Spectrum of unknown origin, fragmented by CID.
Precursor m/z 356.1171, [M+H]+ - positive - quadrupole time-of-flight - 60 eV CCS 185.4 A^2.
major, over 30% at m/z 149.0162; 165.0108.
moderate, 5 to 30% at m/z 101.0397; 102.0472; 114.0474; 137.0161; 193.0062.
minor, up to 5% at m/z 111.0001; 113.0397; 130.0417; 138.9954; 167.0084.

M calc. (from [M+H]+): 356.1171 - 1.0073 = 355.1098 Da
Accurate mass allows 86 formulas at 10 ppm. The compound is C19H18ClN3O2 (+3.0 ppm, 12 rings plus double bonds).
Explained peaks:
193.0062 C10H6ClO2+, loss of C9H13N3
165.0108 C9H6ClO+, loss of C10H13N3O
149.0162 C9H6Cl+, loss of C10H13N3O2
138.9954 C7H4ClO+, loss of C12H15N3O
137.0161 C8H6Cl+, loss of C11H13N3O2
114.0474 C9H6+, loss of C10H13ClN3O2
102.0472 C8H6+, loss of C11H13ClN3O2
101.0397 C8H5+, loss of C11H14ClN3O2
Candidate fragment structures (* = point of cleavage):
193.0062 *C(=O)C1=Cc2cc(Cl)ccc2OC1
165.0108 *C1=Cc2cc(Cl)ccc2OC1
138.9954 *COc1ccc(Cl)cc1*
Verdict: N1(c2ccccn2)CCN(C(=O)C2=Cc3cc(Cl)ccc3OC2)CC1 (formula C19H18ClN3O2).
